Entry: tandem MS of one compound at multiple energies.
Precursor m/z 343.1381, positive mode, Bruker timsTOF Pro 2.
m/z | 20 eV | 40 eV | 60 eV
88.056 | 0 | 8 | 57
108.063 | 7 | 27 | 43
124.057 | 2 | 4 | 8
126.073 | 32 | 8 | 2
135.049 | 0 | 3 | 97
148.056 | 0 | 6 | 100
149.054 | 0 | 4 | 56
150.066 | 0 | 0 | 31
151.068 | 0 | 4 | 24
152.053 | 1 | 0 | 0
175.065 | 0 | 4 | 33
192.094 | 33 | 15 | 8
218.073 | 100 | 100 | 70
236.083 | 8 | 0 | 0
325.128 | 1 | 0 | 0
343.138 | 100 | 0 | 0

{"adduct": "[M+H]+", "formula": "C15H17F3N4O2", "smiles": "Cc1cc(NC(=O)N(CCO)CC(F)F)nn1-c1cccc(F)c1"}
